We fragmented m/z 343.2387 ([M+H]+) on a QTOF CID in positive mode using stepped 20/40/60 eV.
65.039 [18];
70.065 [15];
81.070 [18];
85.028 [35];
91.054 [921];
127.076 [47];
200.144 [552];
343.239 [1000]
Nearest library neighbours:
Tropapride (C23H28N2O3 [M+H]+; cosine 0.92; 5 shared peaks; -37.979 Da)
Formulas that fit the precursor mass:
C21H30N2O2 (+2.0 ppm), C20H35ClO2 (-3.3 ppm), C18H34ClF3 (+3.8 ppm), C19H29F3N2 (+9.2 ppm), C18H31F5 (-9.3 ppm); 22 CHNOPSFCl formulas within 10 ppm
Molecular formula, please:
C21H30N2O2
What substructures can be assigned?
amide; tertiary amine; benzene ring; piperidine; pyrrolidine
What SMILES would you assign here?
C12CCC(CC(NC(=O)CCC3CCCO3)C1)N2Cc1ccccc1
